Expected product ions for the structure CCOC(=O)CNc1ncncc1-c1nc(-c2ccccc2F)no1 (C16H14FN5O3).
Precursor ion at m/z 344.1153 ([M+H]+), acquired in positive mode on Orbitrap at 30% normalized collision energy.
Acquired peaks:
strong (>30%): 180.0766 [C8H10N3O2+] 344.1146 [C16H15FN5O3+]
medium (5-30%): 152.0453 [C6H6N3O2+] 180.0401 208.0716 270.0785 [C13H9FN5O+] 316.0837 [C14H11FN5O3+]
weak (<5%): 108.0554 [C5H6N3+]
